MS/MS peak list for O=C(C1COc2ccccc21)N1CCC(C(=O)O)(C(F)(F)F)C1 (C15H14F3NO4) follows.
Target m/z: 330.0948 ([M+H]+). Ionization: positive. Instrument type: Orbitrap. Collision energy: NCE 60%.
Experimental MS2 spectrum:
91.0538 ... 100 C7H7+; 98.0396 ... 2; 103.0537 ... 2 C8H7+; 118.0458 ... 4 C5H6F2N+; 119.0487 ... 39 C8H7O+; 138.0521 ... 3 C5H7F3N+; 146.0408 ... 14 C6H6F2NO+; 166.0471 ... 2 C6H7F3NO+
